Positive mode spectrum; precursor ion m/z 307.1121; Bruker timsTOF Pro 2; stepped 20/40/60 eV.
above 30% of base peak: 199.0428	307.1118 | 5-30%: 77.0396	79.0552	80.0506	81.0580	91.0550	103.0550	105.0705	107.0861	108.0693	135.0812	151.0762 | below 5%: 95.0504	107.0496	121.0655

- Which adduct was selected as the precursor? [M+H]+
- Chemical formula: C15H18N2O3S
- What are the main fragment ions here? 199.0428 C9H11O3S+; 108.0693 C6H8N2+; 105.0705 C8H9+
- What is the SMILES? CCc1ccc(OC)c(S(=O)(=O)Nc2cccc(C)n2)c1
